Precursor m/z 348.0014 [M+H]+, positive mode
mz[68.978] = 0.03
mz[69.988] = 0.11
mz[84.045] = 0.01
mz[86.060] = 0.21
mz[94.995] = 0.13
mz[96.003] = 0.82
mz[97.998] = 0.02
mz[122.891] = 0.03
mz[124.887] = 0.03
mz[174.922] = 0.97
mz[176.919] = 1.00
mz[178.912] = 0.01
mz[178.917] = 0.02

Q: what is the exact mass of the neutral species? 346.9939. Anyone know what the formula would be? C11H14BrN3O3S. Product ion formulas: 174.922 C5H4BrS+, 96.003 C5H4S+, 86.060 C4H8NO+. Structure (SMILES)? NC(=O)C1CN(C(=O)NCc2cc(Br)cs2)CCO1. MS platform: Bruker timsTOF Pro 2. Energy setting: 60 eV. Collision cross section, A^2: 167.1.
